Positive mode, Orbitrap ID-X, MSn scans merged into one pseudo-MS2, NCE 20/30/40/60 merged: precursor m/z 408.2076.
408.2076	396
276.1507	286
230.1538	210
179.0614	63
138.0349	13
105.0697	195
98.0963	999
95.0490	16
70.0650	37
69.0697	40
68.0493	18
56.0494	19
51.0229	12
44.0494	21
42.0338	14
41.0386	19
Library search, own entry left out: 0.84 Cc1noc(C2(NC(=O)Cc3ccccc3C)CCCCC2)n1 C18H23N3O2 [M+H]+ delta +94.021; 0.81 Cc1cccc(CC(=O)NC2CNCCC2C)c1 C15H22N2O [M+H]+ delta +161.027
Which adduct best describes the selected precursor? [M+H]+
Which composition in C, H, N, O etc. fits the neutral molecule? C24H26FN3O2
Sum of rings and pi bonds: 13
Groups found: amide, benzene ring, piperidine, pyrimidine, aryl fluoride
Suggested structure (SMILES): Cc1cccc(CC(=O)N2CCC(Cn3c(C)nc4cc(F)ccc4c3=O)CC2)c1
